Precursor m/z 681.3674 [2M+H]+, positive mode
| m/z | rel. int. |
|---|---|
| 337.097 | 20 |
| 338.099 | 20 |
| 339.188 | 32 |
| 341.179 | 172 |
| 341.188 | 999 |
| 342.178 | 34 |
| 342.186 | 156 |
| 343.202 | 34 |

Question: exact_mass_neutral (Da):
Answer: 340.1787
Question: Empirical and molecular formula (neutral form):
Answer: C20H24N2O3
Question: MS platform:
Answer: Bruker timsTOF Pro 2
Question: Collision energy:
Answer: 20 eV
Question: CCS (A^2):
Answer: 271.9
